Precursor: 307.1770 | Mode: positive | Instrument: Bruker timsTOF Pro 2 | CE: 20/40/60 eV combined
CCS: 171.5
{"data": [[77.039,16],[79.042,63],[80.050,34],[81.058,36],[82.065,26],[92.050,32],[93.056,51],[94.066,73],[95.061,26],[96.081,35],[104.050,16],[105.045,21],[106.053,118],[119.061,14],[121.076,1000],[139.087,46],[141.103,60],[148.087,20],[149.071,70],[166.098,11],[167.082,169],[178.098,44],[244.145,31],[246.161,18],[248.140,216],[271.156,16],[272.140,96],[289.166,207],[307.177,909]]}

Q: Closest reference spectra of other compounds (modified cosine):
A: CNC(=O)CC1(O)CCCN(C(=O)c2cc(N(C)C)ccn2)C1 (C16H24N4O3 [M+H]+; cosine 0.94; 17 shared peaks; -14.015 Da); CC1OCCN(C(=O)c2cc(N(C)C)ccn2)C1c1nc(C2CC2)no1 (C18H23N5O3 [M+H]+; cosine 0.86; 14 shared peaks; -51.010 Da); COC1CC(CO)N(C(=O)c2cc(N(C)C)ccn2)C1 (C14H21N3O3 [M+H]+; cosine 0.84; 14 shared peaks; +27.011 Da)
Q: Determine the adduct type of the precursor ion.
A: [M+H]+
Q: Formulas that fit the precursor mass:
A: C15H22N4O3 (+1.7 ppm), C13H27N2O4P (-3.7 ppm), C9H23N8O2P (+5.1 ppm), C13H19FN8 (-6.4 ppm); 15 CHNOPSFCl formulas within 10 ppm
Q: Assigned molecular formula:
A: C15H22N4O3
Q: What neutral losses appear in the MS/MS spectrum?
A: H2O (water) to 289.166
Q: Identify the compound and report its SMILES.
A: OC1(CC(N)=O)CCCN(C(=O)c2cc(N(C)C)ccn2)C1
